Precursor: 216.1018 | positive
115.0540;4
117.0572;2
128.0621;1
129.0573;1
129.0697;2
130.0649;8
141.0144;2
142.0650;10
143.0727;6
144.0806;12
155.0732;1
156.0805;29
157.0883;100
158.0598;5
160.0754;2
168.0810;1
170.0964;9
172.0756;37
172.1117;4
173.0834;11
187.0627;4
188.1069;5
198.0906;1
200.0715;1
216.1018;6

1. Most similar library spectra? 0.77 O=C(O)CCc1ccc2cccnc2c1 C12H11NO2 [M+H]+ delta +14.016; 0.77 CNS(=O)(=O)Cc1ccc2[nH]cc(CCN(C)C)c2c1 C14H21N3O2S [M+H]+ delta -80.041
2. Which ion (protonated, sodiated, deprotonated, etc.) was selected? [M+H]+
3. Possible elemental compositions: C13H13NO2 (-0.5 ppm), C8H14ClN5 (+3.5 ppm), C6H13N7S (-3.7 ppm), C8H16F3NS (-4.8 ppm); 5 CHNOPSFCl formulas within 5 ppm
4. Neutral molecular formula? C13H13NO2
5. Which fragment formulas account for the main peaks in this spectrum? 173.0834 C11H11NO+, 172.0756 C11H10NO+, 170.0964 C12H12N+, 157.0883 C11H11N+, 156.0805 C11H10N+, 144.0806 C10H10N+, 142.0650 C10H8N+, 130.0649 C9H8N+
6. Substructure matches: carboxylic acid, benzene ring, pyridine
7. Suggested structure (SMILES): CCc1c(C)nc2ccccc2c1C(=O)O
8. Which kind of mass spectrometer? Orbitrap ID-X
9. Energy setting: NCE 60
